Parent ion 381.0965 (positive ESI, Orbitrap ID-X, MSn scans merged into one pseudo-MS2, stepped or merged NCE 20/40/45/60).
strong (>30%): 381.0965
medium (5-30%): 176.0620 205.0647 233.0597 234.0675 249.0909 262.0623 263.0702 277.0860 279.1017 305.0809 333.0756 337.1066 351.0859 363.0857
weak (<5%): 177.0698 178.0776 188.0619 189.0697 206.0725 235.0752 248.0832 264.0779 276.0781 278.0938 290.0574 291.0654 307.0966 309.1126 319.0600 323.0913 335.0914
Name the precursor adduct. [M+H]+. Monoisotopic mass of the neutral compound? 380.0896. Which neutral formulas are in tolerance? C21H16O7 (-1.0 ppm), C17H21ClN4S2 (-1.0 ppm), C12H18FN4O7P (-1.3 ppm), C13H18ClFN4O6 (-1.8 ppm), C13H21Cl2F3N2O3 (+2.9 ppm); 88 CHNOPSFCl formulas within 5 ppm. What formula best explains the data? C21H16O7. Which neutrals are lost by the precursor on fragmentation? H2O (water) to 363.0857; CH2O (formaldehyde) to 351.0859. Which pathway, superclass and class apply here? Shikimates and Phenylpropanoids > Lignans > Arylnaphthalene and aryltetralin lignans. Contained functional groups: lactone, phenol, methoxy, benzene ring. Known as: Diphyllin. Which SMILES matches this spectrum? COc1cc2c(O)c3c(c(-c4ccc5c(c4)OCO5)c2cc1OC)C(=O)OC3. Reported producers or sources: Cleistanthus collinus, Justicia procumbens, Taiwania cryptomerioides, Haplophyllum vulcanicum and others.
